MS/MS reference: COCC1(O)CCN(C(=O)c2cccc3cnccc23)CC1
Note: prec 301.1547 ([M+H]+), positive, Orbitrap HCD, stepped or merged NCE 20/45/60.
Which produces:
301.1548 = 0.88
158.0601 = 1.00
156.0444 = 0.07
130.0651 = 0.43
129.0572 = 0.09
126.0913 = 0.05
103.0540 = 0.05
